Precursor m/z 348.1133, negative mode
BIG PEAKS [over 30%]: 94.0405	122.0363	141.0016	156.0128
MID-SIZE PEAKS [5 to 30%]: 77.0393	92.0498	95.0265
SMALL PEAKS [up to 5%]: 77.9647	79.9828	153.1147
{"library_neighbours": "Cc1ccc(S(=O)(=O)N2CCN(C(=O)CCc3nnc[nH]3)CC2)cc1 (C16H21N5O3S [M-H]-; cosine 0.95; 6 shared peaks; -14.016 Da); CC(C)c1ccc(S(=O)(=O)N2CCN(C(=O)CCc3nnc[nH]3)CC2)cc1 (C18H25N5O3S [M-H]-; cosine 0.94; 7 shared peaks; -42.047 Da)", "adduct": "[M-H]-", "candidate_formulas": "C15H19N5O3S (-0.8 ppm), C23H15N3O (-2.7 ppm), C8H25ClN7O2PS (-3.1 ppm), C13H26Cl2FNO4 (-4.9 ppm); 79 CHNOPSFCl formulas within 10 ppm", "formula": "C15H19N5O3S", "fragments": "156.0128 C6H6NO2S-, 141.0016 C6H5O2S-, 122.0363 C5H4N3O-, 94.0405 C4H4N3-, 92.0498 C6H6N-, 77.9647 NO2S-, 77.0393 C6H5-", "rdbe": "9", "smiles": "O=C(CCc1nnc[nH]1)N1CCN(S(=O)(=O)c2ccccc2)CC1", "name": "1-[4-(benzenesulfonyl)piperazin-1-yl]-3-(4H-1,2,4-triazol-3-yl)propan-1-one", "instrument": "Bruker timsTOF Pro 2", "collision_energy": "60 eV", "ccs": "185.6"}
